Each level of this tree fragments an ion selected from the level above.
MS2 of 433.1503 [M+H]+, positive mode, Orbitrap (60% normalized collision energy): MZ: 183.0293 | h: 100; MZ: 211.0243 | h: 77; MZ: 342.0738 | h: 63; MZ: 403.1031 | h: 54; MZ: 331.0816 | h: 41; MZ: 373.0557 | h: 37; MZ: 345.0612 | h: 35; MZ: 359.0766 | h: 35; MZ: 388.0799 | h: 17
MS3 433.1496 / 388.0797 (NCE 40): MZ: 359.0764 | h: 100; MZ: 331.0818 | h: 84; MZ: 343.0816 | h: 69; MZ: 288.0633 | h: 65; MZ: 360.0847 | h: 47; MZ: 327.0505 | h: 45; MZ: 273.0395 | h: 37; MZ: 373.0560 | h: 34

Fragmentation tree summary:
C22H25O9+, minus C3H9 gives C19H16O9+
FORMULA: C22H24O9
NP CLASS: Shikimates and Phenylpropanoids; Flavonoids
SMILES: c1(-c2oc3c(OC)c(OC)cc(OC)c3c(=O)c2OC)cc(OC)c(OC)c(OC)c1
NAME: Hibiscetin heptamethyl ether
